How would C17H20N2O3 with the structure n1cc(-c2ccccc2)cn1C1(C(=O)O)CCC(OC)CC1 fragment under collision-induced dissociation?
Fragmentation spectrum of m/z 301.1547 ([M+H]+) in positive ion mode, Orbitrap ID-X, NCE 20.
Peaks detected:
269.1283	100 <C16H17N2O2+>
145.0756	64 <C9H9N2+>
125.0593	59 <C7H9O2+>
223.1228	36 <C15H15N2+>
301.1546	35 <C17H21N2O3+>
255.1490	33 <C16H19N2O+>
79.0539	23 <C6H7+>
111.0800	16 <C7H11O+>
157.0854	12 <C8H13O3+>
97.0644	8 <C6H9O+>
107.0487	6 <C7H7O+>
81.0694	4 <C6H9+>
126.0910	3
139.0750	2 <C8H11O2+>
